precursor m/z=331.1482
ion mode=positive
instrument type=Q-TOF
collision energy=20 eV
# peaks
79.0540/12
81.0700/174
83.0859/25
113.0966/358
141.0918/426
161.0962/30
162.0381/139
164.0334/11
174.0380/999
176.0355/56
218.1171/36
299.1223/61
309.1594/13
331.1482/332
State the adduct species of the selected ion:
[M+H]+
Based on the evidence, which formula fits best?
C18H22N2O2S
Annotation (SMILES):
COCCC1(C(=O)NCc2cnc(-c3ccccc3)s2)CCC1
Can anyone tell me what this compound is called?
1-(2-methoxyethyl)-N-[(2-phenyl-1,3-thiazol-5-yl)methyl]cyclobutane-1-carboxamide
